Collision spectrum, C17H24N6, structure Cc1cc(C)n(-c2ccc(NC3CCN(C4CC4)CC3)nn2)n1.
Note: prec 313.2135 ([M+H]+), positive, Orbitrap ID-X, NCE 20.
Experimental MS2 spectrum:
Major at m/z 124.1119 [C8H14N+] 242.1400 [C13H16N5+] 313.2135 [C17H25N6+].
Moderate at m/z 256.1556 [C14H18N5+].
Minor at m/z 72.0806 [C4H10N+] 122.0963 [C8H12N+].
